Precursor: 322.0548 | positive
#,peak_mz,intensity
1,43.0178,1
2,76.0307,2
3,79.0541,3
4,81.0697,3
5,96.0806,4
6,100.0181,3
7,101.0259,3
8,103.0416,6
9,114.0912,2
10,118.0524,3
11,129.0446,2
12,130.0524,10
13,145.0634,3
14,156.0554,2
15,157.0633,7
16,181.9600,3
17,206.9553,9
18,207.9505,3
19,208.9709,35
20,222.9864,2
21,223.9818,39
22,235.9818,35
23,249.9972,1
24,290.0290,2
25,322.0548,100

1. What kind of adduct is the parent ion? [M+H]+
2. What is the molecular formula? C14H16BrN3O
3. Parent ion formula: C14H17BrN3O+
4. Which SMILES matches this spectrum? OCC1CCCN(c2ncnc3ccc(Br)cc23)C1
5. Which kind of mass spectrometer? Orbitrap ID-X, MSn scans merged into one pseudo-MS2
6. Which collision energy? NCE 20/40/60 merged
